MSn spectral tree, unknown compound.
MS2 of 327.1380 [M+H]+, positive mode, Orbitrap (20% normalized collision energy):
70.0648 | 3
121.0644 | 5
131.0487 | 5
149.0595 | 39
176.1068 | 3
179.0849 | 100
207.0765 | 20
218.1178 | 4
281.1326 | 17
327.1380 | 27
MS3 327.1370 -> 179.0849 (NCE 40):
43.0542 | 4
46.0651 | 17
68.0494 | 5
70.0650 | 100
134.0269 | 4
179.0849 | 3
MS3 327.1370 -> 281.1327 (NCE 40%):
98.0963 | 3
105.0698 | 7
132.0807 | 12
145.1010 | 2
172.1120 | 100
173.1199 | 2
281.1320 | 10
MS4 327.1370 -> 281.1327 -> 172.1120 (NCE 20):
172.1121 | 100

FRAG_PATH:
C15H23N2O4S+ -(C9H8O2)-> C6H15N2O2S+
C15H23N2O4S+ -(CH2O2)-> C14H21N2O2S+ -(C2H7NO2S)-> C12H14N+
1. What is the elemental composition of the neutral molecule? C15H22N2O4S
2. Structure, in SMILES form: CCNS(=O)(=O)C1CCN(C(C(=O)O)c2ccccc2C)C1
